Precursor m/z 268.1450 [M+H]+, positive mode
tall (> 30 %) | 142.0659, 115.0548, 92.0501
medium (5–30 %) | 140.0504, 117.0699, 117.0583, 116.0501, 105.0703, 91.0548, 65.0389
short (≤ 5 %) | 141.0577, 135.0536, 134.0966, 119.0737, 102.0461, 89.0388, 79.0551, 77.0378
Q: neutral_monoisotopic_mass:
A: 267.1372
Q: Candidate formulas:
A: C16H17N3O (+2.1 ppm), C10H19F2N3O3 (-6.5 ppm), C9H14FN9 (+7.9 ppm), C11H23FNO3P (-8.4 ppm), C12H23ClFNO2 (-9.0 ppm); 11 CHNOPSFCl formulas within 10 ppm
Q: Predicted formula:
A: C16H17N3O
Q: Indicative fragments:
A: 91.0548 = benzyl/tropylium
Q: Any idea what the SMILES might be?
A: O=C(NCc1ccccn1)N1CCc2ccccc2C1
Q: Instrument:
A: Bruker timsTOF Pro 2
Q: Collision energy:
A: 60 eV
Q: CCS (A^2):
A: 163.8
